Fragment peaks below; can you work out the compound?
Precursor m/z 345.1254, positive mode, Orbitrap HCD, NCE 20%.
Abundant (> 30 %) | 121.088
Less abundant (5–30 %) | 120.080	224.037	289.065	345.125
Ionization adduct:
[M+H]+
Molecular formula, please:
C18H20N2O3S
Structure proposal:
Cc1cccc(C)c1NS(=O)(=O)c1ccc(NC(=O)C2CC2)cc1
